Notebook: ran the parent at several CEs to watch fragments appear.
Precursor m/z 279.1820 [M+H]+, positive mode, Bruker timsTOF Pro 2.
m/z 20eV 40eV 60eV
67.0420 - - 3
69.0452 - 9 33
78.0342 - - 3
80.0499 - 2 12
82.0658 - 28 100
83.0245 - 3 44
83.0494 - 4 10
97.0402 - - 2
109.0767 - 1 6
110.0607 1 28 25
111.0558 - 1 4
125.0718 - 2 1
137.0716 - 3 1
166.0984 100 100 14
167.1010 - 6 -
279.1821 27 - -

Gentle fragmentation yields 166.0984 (C8H12N3O+) as the main ion, while stronger fragmentation makes 82.0658 (C5H8N+) the main ion.
{"formula": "C14H22N4O2", "smiles": "C1CC1CN(C)C(=O)CN1CCC(c2nc(C)no2)C1"}
